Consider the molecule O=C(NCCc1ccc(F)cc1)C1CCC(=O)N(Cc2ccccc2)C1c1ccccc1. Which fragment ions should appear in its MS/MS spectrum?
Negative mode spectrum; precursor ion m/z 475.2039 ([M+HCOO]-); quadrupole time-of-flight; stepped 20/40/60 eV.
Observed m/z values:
{429.1988, 1000}  {234.0940, 403}  {192.0836, 89}  {172.0767, 44}  {160.0767, 22}  {112.0406, 237}  {70.0305, 46}
CCS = 211.7
